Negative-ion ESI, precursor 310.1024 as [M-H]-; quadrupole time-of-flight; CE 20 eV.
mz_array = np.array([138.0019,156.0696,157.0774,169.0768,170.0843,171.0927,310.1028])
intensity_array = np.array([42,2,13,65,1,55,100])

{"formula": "C17H17N3OS", "precursor_ion": "C17H16N3OS-", "fragments": "171.0927 C11H11N2-, 169.0768 C11H9N2-, 138.0019 C6H4NOS-", "smiles": "O=C(Cn1c(C2CC2)nc2ccccc21)NCc1ccsc1"}
